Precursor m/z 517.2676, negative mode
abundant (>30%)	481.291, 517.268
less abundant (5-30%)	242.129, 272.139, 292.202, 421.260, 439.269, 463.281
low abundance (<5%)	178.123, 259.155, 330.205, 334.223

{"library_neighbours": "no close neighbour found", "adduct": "[M+Cl]-", "formula": "C26H38N6O3", "class": "Amino acids, peptides, and analogues", "groups": "amide, guanidine, benzene ring", "smiles": "NC(=O)C(Cc1ccccc1)NC(=O)C(CCCN=C(N)N)NC(=O)C12CC3CC(CC(C3)C1)C2", "instrument": "Orbitrap ID-X", "collision_energy": "merged NCE 20/30/60"}
